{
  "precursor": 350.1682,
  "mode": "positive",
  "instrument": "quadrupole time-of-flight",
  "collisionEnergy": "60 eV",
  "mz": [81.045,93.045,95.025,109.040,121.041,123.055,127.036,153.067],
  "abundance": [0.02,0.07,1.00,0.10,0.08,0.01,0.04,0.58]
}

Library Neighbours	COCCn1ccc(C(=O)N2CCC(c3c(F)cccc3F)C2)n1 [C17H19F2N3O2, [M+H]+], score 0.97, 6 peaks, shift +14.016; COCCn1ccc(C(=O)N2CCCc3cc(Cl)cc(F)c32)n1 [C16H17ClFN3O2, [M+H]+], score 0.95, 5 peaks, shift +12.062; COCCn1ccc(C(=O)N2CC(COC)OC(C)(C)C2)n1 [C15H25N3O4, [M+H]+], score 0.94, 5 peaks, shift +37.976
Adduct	[M+H]+
Candidate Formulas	C18H21F2N3O2 (+2.1 ppm), C17H26ClF2NO2 (-3.1 ppm), C12H23F4N3O4 (-4.4 ppm), C16H29FNO2PS (-9.0 ppm); 52 CHNOPSFCl formulas within 10 ppm
Formula	C18H21F2N3O2
Rdbe	9
Smiles	COCCn1ccc(C(=O)N2CCC(Cc3ccc(F)c(F)c3)C2)n1
Name	3-{3-[(3,4-difluorophenyl)methyl]pyrrolidine-1-carbonyl}-1-(2-methoxyethyl)-1H-pyrazole
